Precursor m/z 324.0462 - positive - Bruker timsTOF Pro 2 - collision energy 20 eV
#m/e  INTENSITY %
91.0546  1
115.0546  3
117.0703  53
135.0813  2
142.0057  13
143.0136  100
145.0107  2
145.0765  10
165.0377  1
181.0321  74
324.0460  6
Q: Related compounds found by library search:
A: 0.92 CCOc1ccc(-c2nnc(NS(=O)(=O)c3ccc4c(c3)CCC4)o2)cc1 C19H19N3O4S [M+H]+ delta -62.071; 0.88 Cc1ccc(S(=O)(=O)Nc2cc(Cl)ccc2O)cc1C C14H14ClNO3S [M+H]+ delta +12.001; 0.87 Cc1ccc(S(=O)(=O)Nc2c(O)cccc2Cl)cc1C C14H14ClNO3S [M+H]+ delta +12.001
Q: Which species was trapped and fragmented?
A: [M+H]+
Q: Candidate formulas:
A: C15H14ClNO3S (+2.0 ppm), C16H7ClFN5 (+4.7 ppm), C8H10F5N3O3S (+8.1 ppm); 90 CHNOPSFCl formulas within 10 ppm
Q: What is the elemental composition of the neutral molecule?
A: C15H14ClNO3S
Q: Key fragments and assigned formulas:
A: 181.0321 C9H9O2S+, 142.0057 C6H5ClNO+, 117.0703 C9H9+
Q: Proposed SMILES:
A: O=S(=O)(Nc1c(O)cccc1Cl)c1ccc2c(c1)CCC2
